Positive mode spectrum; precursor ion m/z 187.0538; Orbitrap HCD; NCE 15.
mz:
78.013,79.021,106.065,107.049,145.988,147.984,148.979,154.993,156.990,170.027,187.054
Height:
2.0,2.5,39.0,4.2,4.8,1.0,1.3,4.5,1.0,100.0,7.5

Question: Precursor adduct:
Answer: [M+H]+
Question: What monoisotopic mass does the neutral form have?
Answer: 186.0463
Question: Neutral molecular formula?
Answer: C7H10N2O2S
Question: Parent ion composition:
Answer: C7H11N2O2S+
Question: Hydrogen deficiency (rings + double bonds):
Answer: 4
Question: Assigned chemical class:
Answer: Benzenesulfonamides
Question: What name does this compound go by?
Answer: mafenide
Question: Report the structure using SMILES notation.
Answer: NCc1ccc(S(N)(=O)=O)cc1
